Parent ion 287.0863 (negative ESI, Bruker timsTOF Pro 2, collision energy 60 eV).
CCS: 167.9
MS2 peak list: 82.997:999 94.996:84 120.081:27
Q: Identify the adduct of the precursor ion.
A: [M-H]-
Q: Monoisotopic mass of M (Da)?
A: 288.0932
Q: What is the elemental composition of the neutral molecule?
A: C15H16N2O2S
Q: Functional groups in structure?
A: amide, benzene ring, thiophene
Q: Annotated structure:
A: CCc1ccccc1NC(=O)CNC(=O)c1cccs1
